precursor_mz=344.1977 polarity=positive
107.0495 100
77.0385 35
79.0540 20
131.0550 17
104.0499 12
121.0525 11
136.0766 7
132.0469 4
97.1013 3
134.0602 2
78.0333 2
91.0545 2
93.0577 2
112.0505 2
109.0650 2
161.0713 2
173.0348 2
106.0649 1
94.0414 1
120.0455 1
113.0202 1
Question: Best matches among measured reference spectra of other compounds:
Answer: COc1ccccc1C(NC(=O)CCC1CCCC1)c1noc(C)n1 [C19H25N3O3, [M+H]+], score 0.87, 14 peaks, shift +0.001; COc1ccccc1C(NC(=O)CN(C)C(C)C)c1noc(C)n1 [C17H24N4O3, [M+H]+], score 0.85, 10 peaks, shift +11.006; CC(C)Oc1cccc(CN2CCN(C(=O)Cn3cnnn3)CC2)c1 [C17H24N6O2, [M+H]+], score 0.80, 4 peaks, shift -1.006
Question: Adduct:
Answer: [M+H]+
Question: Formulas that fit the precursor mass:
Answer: C19H25N3O3 (+2.4 ppm), C9H26FN9O2S (-2.9 ppm), C13H27F2N3O5 (-4.2 ppm); 39 CHNOPSFCl formulas within 10 ppm
Question: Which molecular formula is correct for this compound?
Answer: C19H25N3O3
Question: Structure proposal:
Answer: COc1ccccc1C(NC(=O)CC1CCCCC1)c1noc(C)n1
Question: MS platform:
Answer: Bruker timsTOF Pro 2
Question: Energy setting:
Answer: 60 eV
Question: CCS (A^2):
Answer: 184.0
